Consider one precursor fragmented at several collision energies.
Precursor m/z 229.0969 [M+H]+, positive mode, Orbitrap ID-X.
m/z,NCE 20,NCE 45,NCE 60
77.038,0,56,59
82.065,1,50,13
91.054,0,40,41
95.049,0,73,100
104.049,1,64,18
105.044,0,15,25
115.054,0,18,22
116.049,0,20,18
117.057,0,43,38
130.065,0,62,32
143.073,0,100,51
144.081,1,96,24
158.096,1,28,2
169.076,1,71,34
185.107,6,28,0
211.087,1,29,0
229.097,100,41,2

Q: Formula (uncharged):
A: C13H12N2O2
Q: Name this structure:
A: 5-cyclopropyl-1-phenyl-1H-pyrazole-4-carboxylic acid
Q: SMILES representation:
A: O=C(O)c1cnn(-c2ccccc2)c1C1CC1
